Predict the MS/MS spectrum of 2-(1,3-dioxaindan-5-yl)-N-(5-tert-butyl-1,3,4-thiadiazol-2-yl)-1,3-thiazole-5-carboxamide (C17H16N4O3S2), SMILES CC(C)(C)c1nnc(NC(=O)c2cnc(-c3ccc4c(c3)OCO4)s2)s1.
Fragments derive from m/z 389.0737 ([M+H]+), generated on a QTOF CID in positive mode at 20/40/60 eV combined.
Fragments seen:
104.050 | 37 / 127.992 | 23 "C3H2N3OS+" / 146.024 | 51 / 147.032 | 269 / 148.022 | 322 "C8H6NS+" / 174.001 | 23 "C9H4NOS+" / 176.017 | 182 "C9H6NOS+" / 184.054 | 102 "C7H10N3OS+" / 204.012 | 758 "C10H6NO2S+" / 206.028 | 578 "C10H8NO2S+" / 208.025 | 48 / 232.007 | 471 "C11H6NO3S+" / 234.004 | 26 / 242.042 | 107 / 389.074 | 1000 "C17H17N4O3S2+"
